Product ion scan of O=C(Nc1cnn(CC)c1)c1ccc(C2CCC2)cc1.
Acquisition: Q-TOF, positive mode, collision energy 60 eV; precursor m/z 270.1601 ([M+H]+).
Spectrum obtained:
77.0392, 46 [C6H5+]
102.0468, 7 [C8H6+]
103.0547, 100 [C8H7+]
115.0545, 3 [C9H7+]
131.0502, 50 [C9H7O+]
142.0653, 2 [C10H8N+]
